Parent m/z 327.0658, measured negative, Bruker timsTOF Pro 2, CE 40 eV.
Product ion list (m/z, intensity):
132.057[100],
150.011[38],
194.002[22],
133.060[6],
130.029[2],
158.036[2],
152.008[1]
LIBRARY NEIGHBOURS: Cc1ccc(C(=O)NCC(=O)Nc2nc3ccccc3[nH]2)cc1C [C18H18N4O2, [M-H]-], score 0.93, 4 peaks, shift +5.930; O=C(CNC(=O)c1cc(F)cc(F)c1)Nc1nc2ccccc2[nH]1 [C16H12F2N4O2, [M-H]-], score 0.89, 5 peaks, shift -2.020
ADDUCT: [M-H]-
NEUTRAL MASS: 328.0727
FORMULA: C16H13ClN4O2
SMILES: O=C(CNC(=O)c1cccc(Cl)c1)Nc1nc2ccccc2[nH]1
NAME: N-(1H-1,3-benzodiazol-2-yl)-2-[(3-chlorophenyl)formamido]acetamide
